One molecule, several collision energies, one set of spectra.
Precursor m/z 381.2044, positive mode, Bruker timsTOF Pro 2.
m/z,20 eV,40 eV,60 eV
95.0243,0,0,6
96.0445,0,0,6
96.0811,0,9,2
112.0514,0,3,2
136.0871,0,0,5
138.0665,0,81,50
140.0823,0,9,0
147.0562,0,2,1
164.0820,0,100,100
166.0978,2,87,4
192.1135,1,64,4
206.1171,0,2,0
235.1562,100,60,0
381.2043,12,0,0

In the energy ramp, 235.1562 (C12H19N4O+) starts as the base peak and 164.0820 (C8H10N3O+) ends as it.
ADDUCT	[M+H]+
FORMULA	C20H24N6O2
SMILES	CCOc1ccnc(N2CCN(C(C)c3nc4ccccc4c(=O)[nH]3)CC2)n1
NAME	2-{1-[4-(4-ethoxypyrimidin-2-yl)piperazin-1-yl]ethyl}-3,4-dihydroquinazolin-4-one
